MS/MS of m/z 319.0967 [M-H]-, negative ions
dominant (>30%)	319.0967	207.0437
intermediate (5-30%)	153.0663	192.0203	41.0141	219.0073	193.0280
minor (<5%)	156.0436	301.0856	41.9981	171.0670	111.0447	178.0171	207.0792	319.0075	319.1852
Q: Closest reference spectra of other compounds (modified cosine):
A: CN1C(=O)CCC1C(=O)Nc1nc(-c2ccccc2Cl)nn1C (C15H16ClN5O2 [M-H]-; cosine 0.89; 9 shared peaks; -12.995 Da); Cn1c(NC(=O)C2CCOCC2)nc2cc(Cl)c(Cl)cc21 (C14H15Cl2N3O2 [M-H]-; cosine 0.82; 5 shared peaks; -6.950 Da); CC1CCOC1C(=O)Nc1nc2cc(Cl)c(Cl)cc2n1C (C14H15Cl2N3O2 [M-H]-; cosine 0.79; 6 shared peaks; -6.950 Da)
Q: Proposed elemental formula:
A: C15H17ClN4O2
Q: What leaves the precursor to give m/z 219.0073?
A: C6H12O
Q: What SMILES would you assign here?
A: Cn1nc(-c2ccccc2Cl)nc1NC(=O)C1CCOCC1
Q: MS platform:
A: Orbitrap ID-X
Q: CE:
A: NCE 20/45/60 merged
